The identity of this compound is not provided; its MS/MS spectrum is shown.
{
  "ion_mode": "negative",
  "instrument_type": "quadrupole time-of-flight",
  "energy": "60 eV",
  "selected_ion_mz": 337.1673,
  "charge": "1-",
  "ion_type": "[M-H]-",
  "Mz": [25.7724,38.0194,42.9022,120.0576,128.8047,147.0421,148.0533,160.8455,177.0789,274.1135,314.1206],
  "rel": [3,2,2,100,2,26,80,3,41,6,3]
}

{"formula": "C19H22N4O2", "smiles": "CCCC(C(=O)NCCc1nnc(-c2ccco2)[nH]1)c1ccccc1"}
